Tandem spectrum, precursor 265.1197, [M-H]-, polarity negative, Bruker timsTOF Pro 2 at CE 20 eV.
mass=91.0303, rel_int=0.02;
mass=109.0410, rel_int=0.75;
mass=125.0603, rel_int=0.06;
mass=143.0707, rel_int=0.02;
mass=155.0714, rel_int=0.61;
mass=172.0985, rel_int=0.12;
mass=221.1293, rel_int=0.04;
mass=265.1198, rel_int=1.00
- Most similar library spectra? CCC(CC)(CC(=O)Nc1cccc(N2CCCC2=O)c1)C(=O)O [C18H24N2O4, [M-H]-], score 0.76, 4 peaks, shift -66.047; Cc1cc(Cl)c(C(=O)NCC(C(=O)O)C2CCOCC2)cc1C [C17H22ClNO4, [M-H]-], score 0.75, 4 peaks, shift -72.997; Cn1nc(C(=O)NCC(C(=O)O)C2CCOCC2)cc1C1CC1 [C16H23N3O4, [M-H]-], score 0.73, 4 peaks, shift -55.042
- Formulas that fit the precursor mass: C13H18N2O4 (+1.2 ppm), C11H20F2N2OS (+2.0 ppm), C16H17F3 (-4.7 ppm), C11H23FN2S2 (-6.4 ppm); 16 CHNOPSFCl formulas within 10 ppm
- Which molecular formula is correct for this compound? C13H18N2O4
- Proposed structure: O=C(NCC(C(=O)O)C1CCOCC1)c1ccc[nH]1
